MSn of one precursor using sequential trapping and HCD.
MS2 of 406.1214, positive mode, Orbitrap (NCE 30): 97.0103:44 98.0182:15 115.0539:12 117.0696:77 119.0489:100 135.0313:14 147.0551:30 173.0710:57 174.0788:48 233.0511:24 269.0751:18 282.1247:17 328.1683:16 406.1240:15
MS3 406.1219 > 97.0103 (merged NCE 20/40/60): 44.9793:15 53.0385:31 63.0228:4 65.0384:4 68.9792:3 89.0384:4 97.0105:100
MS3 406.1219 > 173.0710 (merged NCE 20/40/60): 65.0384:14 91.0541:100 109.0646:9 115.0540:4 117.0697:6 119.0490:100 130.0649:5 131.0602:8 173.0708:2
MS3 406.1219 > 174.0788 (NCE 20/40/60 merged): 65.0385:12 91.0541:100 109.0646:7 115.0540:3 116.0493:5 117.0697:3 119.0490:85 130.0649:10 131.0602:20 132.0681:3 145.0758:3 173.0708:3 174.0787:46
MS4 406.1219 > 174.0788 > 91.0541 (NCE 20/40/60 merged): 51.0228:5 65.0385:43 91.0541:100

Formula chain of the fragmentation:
C22H20N3O3S+ -(C17H15N3O3)-> C5H5S+
C22H20N3O3S+ -(C12H11NO2S)-> C10H9N2O+
C22H20N3O3S+ -(C12H10NO2S)-> C10H10N2O+ -(C3H3N2O)-> C7H7+
Q: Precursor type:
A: [M+H]+
Q: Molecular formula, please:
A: C22H19N3O3S
Q: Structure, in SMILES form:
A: Cc1ccccc1-c1nnc(COc2ccc(NC(=O)Cc3cccs3)cc2)o1
Q: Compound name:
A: N-(4-{[5-(2-METHYLPHENYL)-1,3,4-OXADIAZOL-2-YL]METHOXY}PHENYL)-2-(THIOPHEN-2-YL)ACETAMIDE
